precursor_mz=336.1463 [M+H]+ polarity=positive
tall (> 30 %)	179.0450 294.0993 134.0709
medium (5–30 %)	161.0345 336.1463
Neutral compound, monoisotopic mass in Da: 335.1382
Molecular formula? C18H17N5O2
Double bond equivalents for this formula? 13
Predicted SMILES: CC(C)n1ncc2ccc(NC(=O)c3cc(-c4ccco4)[nH]n3)cc21
Which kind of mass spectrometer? Orbitrap ID-X
CE: NCE 30
